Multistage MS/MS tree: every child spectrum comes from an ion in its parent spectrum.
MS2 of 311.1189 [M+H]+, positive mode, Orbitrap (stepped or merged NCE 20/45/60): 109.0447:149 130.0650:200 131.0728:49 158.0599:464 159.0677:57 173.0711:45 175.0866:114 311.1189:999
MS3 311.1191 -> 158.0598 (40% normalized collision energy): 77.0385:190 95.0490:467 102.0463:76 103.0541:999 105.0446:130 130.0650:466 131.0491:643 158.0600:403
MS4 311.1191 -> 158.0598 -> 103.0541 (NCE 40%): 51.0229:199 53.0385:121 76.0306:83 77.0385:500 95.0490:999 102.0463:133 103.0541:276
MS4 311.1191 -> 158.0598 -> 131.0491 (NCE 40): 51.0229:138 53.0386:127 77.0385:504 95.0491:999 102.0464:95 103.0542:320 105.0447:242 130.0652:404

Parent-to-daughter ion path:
C18H16FN2O2+ -(C8H8FNO)-> C10H8NO+ -(C2HNO)-> C8H7+
C18H16FN2O2+ -(C8H8FNO)-> C10H8NO+ -(CHN)-> C9H7O+
FORMULA: C18H15FN2O2
SMILES: c1cc(CC(=O)NCc2ccc(-c3ccoc3)nc2)ccc1F
